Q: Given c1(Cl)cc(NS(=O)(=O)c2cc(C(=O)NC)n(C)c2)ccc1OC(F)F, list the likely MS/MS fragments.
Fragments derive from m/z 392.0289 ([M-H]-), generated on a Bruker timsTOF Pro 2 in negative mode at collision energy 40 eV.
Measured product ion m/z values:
137.0727 <0.29>, 144.0129 <0.46>, 170.9895 <0.21>, 201.0342 <1.00>, 284.0038 <0.12>, 324.0220 <0.12>, 341.0256 <0.28>, 392.0316 <0.21>
CCS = 186.0
